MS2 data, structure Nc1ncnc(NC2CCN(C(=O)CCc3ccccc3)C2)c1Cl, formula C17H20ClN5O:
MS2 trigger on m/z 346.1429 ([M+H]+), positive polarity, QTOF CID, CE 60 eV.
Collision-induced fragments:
data = [(169.0282, 100, "C6H6ClN4+"), (91.0546, 61, "C7H7+"), (105.0703, 58, "C8H9+"), (145.0283, 45, "C4H6ClN4+"), (142.0174, 41, "C5H5ClN3+"), (197.0597, 17, "C8H10ClN4+"), (77.0396, 15, "C6H5+"), (79.0550, 14, "C6H7+"), (103.0547, 12, "C8H7+"), (115.0066, 12, "C4H4ClN2+"), (185.0596, 10, "C7H10ClN4+"), (70.0662, 9, "C4H8N+"), (118.0173, 8), (183.0435, 8, "C7H8ClN4+"), (100.9909, 6), (182.0361, 5), (214.0856, 4, "C8H13ClN5+"), (161.0823, 4, "C8H9N4+"), (107.0490, 4, "C7H7O+"), (123.0664, 3, "C5H7N4+")]
Collision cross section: 171.6
